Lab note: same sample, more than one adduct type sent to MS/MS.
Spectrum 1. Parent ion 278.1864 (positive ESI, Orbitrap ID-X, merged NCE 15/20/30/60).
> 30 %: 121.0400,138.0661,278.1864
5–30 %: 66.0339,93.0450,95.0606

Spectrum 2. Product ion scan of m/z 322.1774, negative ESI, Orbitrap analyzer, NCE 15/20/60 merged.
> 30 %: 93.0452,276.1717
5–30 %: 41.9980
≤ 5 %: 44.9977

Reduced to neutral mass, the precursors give 277.1791 from 278.1864 as [M+H]+, 277.1792 from 322.1774 as [M+HCOO]-.
Formula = C15H23N3O2
Fragments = from the [M+HCOO]- precursor, 276.1717 C15H22N3O2-, 93.0452 C5H5N2-, 41.9980 CNO-
Smiles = Cc1nnccc1C(=O)NC1(CO)CCCCCCC1
